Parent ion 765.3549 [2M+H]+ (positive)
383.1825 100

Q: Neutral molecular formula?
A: C17H21F3N6O
Q: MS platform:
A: Bruker timsTOF Pro 2
Q: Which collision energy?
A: stepped 20/40/60 eV
Q: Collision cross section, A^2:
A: 290.8
